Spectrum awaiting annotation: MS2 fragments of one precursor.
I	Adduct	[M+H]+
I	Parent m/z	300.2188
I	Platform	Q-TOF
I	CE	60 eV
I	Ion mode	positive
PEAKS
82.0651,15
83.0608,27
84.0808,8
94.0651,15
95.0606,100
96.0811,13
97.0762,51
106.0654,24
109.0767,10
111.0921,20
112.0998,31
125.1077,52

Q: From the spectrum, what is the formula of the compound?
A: C17H25N5
Q: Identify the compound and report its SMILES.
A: CC1CN(CCc2ccccn2)CCN1Cc1nccn1C
Q: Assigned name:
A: 2-methyl-1-[(1-methyl-1H-imidazol-2-yl)methyl]-4-[2-(pyridin-2-yl)ethyl]piperazine
